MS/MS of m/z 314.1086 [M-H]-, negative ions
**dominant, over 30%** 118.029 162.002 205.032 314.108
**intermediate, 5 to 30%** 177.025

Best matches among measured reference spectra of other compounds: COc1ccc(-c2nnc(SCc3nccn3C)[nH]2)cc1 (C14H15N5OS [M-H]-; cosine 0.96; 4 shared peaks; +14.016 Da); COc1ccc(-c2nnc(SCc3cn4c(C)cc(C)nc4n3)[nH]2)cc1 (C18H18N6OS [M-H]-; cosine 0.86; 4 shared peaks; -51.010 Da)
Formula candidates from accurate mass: C11H20ClF2N3O3 (-0.8 ppm), C15H17N5OS (+1.6 ppm), C12H15F6N3 (-3.6 ppm); 42 CHNOPSFCl formulas within 10 ppm
Which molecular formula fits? C15H17N5OS
Assigned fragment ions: 205.032 C9H7N3OS-; 177.025 C7H5N4S-
Which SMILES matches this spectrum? CCn1ccnc1CSc1nnc(-c2ccc(OC)cc2)[nH]1
Proper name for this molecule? 3-{[(1-ethyl-1H-imidazol-2-yl)methyl]sulfanyl}-5-(4-methoxyphenyl)-4H-1,2,4-triazole
Instrument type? Bruker timsTOF Pro 2
Collision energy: stepped 20/40/60 eV
Collision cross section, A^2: 178.4
